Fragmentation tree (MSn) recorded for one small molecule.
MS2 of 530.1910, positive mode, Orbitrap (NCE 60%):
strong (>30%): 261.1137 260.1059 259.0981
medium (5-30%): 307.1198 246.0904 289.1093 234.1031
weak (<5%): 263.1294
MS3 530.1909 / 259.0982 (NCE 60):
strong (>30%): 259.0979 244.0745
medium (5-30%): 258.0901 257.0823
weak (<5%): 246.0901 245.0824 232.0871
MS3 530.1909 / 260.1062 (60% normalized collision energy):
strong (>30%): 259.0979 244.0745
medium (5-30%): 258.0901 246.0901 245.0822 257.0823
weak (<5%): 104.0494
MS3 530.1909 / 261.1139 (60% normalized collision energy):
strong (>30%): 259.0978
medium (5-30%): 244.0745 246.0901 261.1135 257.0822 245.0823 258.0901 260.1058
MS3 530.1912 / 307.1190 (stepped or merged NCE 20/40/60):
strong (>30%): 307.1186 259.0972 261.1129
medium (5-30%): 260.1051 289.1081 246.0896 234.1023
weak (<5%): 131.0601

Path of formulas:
C28H23F3N7O+, minus C12H12F3N3O gives C16H11N4+
C28H23F3N7O+, minus C12H10F3N3O gives C16H13N4+
Adduct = [M+H]+
Formula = C28H22F3N7O
Name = Nilotinib
Smiles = Cc1cn(-c2cc(NC(=O)c3ccc(C)c(Nc4nccc(-c5cccnc5)n4)c3)cc(C(F)(F)F)c2)cn1
